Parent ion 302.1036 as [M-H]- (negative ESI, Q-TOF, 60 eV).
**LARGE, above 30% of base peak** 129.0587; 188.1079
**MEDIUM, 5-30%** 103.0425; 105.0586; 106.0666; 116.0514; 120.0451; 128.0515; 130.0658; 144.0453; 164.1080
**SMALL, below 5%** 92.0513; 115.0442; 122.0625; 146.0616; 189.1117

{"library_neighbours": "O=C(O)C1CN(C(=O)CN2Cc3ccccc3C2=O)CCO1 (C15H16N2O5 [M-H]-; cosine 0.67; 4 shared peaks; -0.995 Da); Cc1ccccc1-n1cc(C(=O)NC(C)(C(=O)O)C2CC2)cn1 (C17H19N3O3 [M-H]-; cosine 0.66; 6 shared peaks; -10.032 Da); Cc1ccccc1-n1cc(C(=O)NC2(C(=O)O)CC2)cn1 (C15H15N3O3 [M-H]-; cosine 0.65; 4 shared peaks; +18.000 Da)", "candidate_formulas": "C16H17NO5 (+0.7 ppm), C14H19F2NO2S (+1.4 ppm), C17H21NS2 (-2.2 ppm), C8H21N3O7S (+2.8 ppm), C17H18FNOS (+5.2 ppm); 38 CHNOPSFCl formulas within 10 ppm", "formula": "C16H17NO5", "precursor_ion": "C16H16NO5-", "smiles": "c1(C(=O)Nc2cccc(COC(C)C)c2)cc(C(=O)O)co1"}
